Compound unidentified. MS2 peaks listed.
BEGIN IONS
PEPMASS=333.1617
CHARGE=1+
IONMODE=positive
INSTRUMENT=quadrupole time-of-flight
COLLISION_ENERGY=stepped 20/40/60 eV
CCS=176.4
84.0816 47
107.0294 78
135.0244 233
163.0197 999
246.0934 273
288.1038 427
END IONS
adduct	[M+H]+
precursor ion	C18H22FN2O3+
neutral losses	C2H7N (dimethylamine or ethylamine) to 288.1038
formula	C18H21FN2O3
groups	amide, benzene ring, piperidine, furan, aryl fluoride
name	N-ethyl-2-[1-(7-fluoro-1-benzofuran-4-carbonyl)piperidin-2-yl]acetamide
smiles	CCNC(=O)CC1CCCCN1C(=O)c1ccc(F)c2occc12
